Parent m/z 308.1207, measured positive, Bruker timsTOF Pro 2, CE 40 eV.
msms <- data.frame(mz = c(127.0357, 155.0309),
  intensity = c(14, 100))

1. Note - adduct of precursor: [M+H]+
2. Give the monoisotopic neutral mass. 307.1132
3. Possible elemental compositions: C15H15F2N3O2 (+0.6 ppm), C10H18FN5O3S (+6.5 ppm), C10H21F3NO4P (-8.5 ppm); 40 CHNOPSFCl formulas within 10 ppm
4. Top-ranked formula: C15H15F2N3O2
5. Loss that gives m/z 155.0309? C7H11N3O
6. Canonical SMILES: c1(F)cc(F)c(C(=O)N2CCC(c3nc(C)no3)C2)cc1C
7. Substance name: 5-[1-(2,4-difluoro-5-methylbenzoyl)pyrrolidin-3-yl]-3-methyl-1,2,4-oxadiazole
